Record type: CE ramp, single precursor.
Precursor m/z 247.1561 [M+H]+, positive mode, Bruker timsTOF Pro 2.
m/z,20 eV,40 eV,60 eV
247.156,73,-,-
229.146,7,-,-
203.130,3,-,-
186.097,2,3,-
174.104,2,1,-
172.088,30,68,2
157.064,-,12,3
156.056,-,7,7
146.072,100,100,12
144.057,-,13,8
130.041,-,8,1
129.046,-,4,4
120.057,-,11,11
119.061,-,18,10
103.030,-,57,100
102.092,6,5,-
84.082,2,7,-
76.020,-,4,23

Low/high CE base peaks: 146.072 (C8H8N3+) / 103.030 (C6H3N2+).
1. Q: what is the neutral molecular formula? C13H18N4O
2. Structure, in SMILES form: CC(O)CN1CCN(c2ccc(C#N)cn2)CC1
